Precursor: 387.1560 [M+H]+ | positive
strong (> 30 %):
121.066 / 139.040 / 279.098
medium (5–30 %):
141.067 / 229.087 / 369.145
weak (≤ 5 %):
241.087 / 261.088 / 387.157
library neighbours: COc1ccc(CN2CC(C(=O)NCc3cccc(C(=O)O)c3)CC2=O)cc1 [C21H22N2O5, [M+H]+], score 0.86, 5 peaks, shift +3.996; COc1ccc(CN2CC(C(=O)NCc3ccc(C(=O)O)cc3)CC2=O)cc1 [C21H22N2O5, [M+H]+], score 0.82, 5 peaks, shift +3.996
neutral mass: 386.1478
formula: C20H22N2O6
fragments: 369.145 C20H21N2O5+, 279.098 C13H15N2O5+, 141.067 C6H9N2O2+, 139.040 C7H7O3+, 121.066 C8H9O+
neutral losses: H2O (water) to 369.145
diagnostic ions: 121.066 = methoxybenzyl
smiles: COc1ccc(CN2CC(C(=O)NCc3cc(C(=O)O)c(C)o3)CC2=O)cc1
name: 5-[({1-[(4-methoxyphenyl)methyl]-5-oxopyrrolidin-3-yl}formamido)methyl]-2-methylfuran-3-carboxylic acid
instrument: Bruker timsTOF Pro 2
collision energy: 20 eV
ccs: 190.1
